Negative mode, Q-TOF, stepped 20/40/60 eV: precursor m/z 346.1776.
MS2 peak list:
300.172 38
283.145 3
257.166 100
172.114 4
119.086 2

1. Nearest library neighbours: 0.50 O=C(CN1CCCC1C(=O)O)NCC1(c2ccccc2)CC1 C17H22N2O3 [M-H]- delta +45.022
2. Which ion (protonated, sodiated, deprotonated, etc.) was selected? [M+HCOO]-
3. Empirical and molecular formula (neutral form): C17H23N3O2
4. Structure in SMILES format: CC1(C)CCC(NC(=O)C2(NC(N)=O)CC2)c2ccccc21
